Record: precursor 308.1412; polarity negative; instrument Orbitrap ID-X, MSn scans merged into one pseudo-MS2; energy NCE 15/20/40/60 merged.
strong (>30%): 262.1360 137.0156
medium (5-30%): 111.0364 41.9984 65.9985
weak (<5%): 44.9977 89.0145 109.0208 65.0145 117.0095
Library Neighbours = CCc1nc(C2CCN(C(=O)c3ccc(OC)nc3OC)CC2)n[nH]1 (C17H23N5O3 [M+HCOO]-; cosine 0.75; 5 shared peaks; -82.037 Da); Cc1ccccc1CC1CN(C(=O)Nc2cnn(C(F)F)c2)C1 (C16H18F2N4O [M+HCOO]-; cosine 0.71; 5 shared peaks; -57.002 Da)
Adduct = [M+HCOO]-
Neutral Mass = 263.1434
Candidate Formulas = C14H18FN3O (-1.5 ppm), C17H17N3 (+2.8 ppm), C9H18F5N3 (+3.5 ppm), C16H22ClN (-4.1 ppm); 5 CHNOPSFCl formulas within 5 ppm
Formula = C14H18FN3O
Precursor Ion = C15H19FN3O3-
Fragments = 262.1360 C14H17FN3O-, 137.0156 C6H2FN2O-, 111.0364 C5H4FN2-, 65.9985 C3NO-, 41.9984 CNO-
Diagnostic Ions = 41.9984 = cyanate
Smiles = O=C(Nc1ccc(F)nc1)N1CC2CCCC(C2)C1
